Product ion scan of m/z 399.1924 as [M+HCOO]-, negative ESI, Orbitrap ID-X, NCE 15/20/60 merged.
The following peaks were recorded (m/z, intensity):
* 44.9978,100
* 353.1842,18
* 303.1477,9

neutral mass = 354.1943
candidate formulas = C21H26N2O3 (-0.4 ppm), C11H24F2N8O3 (+0.7 ppm), C13H28ClFN6O2 (-1.2 ppm), C18H30ClF3O (+1.3 ppm), C16H27ClN6O (+2.0 ppm); 20 CHNOPSFCl formulas within 5 ppm
formula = C21H26N2O3
precursor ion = C22H27N2O5-
np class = Alkaloids; Tryptophan alkaloids
smiles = COC(=O)C1C(O)CCC2CN3CCc4c([nH]c5ccccc45)C3CC21
name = .beta.-Yohimbine
main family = Apocynaceae
